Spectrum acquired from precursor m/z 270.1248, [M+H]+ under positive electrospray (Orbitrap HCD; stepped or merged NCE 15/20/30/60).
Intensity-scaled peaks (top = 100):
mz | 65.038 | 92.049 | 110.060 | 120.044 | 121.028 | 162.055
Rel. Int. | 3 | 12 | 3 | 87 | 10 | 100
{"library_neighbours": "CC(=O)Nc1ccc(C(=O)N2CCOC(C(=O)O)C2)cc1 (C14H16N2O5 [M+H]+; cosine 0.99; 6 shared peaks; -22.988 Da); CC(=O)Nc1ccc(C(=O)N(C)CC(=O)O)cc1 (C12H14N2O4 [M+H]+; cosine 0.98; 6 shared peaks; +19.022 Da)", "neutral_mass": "269.1164", "formula": "C15H15N3O2", "precursor_ion": "C15H16N3O2+", "fragments": "162.055 C9H8NO2+, 120.044 C7H6NO+, 92.049 C6H6N+", "smiles": "CC(=O)Nc1ccc(C(=O)Nc2ccccc2N)cc1", "name": "Tacedinaline"}
